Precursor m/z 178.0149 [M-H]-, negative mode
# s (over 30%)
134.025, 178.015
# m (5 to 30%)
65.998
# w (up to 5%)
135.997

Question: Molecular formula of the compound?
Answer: C8H5NO4
Question: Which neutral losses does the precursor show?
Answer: CO2 (carbon dioxide) to 134.025
Question: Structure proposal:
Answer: O=C(O)c1ccc2[nH]c(=O)oc2c1
Question: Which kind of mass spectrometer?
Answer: Orbitrap ID-X
Question: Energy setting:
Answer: 20% (normalized)
